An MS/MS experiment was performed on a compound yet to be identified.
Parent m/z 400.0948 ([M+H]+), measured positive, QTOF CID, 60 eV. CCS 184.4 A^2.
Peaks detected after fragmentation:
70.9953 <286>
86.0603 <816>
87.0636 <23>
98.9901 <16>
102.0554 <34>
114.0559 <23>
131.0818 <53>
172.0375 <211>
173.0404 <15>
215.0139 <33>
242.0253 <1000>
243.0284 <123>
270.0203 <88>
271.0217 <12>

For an [M+H]+ ion, the uncharged species has mass 400.0948 - 1.0073 = 399.0875 Da.
Formula: C17H16F3N3O3S, +2.7 ppm, RDBE 10 (one of 191 candidates at 10 ppm).
Main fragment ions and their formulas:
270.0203 C12H7F3NOS+, loss of C5H10N2O2
131.0818 C5H11N2O2+, loss of C12H6F3NOS
102.0554 C4H8NO2+, loss of C13H9F3N2OS
86.0603 C4H8NO+, loss of C13H9F3N2O2S
These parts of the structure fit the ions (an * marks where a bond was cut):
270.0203 *C(=O)Cc1csc(-c2cccc(C(F)(F)F)c2)n1
131.0818 *N1CCOC(C(N)=O)C1
86.0603 *C1CN(*)CCO1
Best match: 4-(2-{2-[3-(trifluoromethyl)phenyl]-1,3-thiazol-4-yl}acetyl)morpholine-2-carboxamide (C17H16F3N3O3S), SMILES NC(=O)C1CN(C(=O)Cc2csc(-c3cccc(C(F)(F)F)c3)n2)CCO1
